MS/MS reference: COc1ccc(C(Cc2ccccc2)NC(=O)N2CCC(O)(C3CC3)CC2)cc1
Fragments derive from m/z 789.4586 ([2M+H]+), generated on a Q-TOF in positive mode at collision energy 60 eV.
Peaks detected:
Mz:141.0684 | I:7,
Mz:143.0842 | I:11,
Mz:167.1190 | I:35,
Mz:211.1123 | I:100,
Mz:269.1655 | I:9
CCS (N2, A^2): 271.5
